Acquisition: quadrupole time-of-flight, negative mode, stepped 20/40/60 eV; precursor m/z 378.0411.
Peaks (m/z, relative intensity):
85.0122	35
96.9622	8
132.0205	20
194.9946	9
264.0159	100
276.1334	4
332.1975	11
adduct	[M-H]-
formula	C13H13ClF3N5OS
rdbe	8
groups	amide, pyridine, trifluoromethyl, aryl chloride
smiles	c1(CC)nnsc1C(=O)NCCNc1ncc(C(F)(F)F)cc1Cl
name	N-(2-{[3-chloro-5-(trifluoromethyl)pyridin-2-yl]amino}ethyl)-4-ethyl-1,2,3-thiadiazole-5-carboxamide
